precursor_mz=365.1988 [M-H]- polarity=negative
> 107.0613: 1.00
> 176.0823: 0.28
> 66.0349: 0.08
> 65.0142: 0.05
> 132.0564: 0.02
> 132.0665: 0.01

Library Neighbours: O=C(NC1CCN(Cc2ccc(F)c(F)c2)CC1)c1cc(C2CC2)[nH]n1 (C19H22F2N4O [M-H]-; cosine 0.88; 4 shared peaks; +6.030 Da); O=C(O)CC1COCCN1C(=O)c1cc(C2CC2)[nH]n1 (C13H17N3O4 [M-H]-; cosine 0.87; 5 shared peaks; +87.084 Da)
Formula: C21H26N4O2
Groups: amide; benzene ring; piperazine; pyrazole
Smiles: CC(C)(C(=O)N1CCN(C(=O)c2cc(C3CC3)[nH]n2)CC1)c1ccccc1
Instrument: Bruker timsTOF Pro 2
Collision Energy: 60 eV
Ccs: 201.2
